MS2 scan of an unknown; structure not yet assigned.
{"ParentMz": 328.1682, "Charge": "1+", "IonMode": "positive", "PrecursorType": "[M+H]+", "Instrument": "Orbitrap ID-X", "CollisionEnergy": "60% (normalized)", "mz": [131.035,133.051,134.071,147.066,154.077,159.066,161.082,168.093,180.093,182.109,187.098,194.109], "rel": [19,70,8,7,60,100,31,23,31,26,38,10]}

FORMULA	C16H18FN7
SMILES	CCc1ncnc(N2CCCN(c3nccc(C#N)n3)CC2)c1F
